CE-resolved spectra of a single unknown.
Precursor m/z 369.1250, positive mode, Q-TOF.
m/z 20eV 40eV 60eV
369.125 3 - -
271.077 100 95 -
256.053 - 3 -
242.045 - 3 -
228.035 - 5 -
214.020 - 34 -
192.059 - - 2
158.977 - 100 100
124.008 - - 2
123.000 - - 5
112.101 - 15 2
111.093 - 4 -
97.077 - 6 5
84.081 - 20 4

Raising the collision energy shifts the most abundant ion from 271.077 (C13H17Cl2N2+) to 158.977 (C7H5Cl2+).
Q: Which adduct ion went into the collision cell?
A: [M+H]+
Q: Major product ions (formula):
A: 271.077 C13H17Cl2N2+; 214.020 C10H10Cl2N+; 158.977 C7H5Cl2+; 112.101 C6H12N2+; 84.081 C5H10N+
Q: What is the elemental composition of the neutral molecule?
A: C17H22Cl2N4O
Q: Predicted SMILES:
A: CCc1noc(C(C)N2CCN(Cc3ccc(Cl)c(Cl)c3)CC2)n1
